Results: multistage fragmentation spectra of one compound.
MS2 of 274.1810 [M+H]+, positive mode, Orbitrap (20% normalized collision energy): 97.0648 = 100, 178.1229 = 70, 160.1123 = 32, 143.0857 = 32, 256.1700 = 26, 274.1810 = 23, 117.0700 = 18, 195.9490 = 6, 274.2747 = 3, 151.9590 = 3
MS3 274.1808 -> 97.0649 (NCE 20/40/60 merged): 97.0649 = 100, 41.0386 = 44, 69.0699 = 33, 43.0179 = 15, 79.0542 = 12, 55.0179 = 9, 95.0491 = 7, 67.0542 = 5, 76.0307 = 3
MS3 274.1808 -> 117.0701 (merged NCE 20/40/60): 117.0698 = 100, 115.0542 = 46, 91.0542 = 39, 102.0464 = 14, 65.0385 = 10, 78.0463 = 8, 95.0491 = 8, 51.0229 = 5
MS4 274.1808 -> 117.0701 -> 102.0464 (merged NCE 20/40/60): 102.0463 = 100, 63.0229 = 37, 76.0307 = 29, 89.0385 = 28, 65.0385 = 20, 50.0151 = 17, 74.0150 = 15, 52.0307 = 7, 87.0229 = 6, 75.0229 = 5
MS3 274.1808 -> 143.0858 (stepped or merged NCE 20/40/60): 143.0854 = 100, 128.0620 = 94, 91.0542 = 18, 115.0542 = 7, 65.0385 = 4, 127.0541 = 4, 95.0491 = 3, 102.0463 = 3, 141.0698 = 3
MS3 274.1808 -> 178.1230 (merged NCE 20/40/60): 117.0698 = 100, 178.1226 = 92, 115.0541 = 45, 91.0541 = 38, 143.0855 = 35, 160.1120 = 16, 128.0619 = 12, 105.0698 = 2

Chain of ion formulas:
C17H24NO2+ -(C11H15NO)-> C6H9O+
C17H24NO2+ -(C8H15NO2)-> C9H9+ -(CH3)-> C8H6+
C17H24NO2+ -(C6H13NO2)-> C11H11+
C17H24NO2+ -(C6H8O)-> C11H16NO+
FORMULA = C17H23NO2
SMILES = C1(c2ccccc2)CCC(CNC(=O)C2CC2(C)C)O1
